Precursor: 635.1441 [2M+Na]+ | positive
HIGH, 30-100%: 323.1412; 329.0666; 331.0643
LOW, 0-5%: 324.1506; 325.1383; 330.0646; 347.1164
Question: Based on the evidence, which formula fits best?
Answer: C15H15ClN2O3
Question: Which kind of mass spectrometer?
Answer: Bruker timsTOF Pro 2
Question: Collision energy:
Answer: 20 eV
Question: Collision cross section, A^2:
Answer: 239.3
